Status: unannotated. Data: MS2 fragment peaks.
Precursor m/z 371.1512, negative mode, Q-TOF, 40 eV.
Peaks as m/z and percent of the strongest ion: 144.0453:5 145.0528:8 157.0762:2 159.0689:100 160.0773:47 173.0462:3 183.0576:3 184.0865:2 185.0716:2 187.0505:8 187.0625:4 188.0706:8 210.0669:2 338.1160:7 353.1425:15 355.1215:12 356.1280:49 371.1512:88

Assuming [M-H]-, subtracting the adduct gives 371.1512 + 1.0073 = 372.1585 Da for the neutral.
Against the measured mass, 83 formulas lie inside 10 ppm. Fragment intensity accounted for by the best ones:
C22H20N4O2 -0.4 ppm, 100%
C12H18F2N10O2 +0.7 ppm, 100%
C14H24N6O4S +1.3 ppm, 99%
C19H21FN4O3 -3.5 ppm, 100%
C15H17FN10O +3.7 ppm, 100%
Coverage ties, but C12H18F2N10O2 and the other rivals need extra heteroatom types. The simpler C22H20N4O2 is right (-0.4 ppm; RDBE 15).
Fragment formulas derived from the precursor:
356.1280 C21H16N4O2-, loss of a methyl radical (CH3)
355.1215 C21H15N4O2-, loss of CH4
353.1425 C22H17N4O-, loss of water (H2O)
338.1160 C21H14N4O-, loss of CH5O
188.0706 C11H10NO2-, loss of C11H9N3
187.0505 C10H7N2O2-, loss of C12H12N2
160.0773 C10H10NO-, loss of C12H9N3O
We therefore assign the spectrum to CC1(C)C(=O)Nc2ccc(C(=O)NCc3ncc(-c4ccccc4)cn3)cc21, a compound of formula C22H20N4O2.
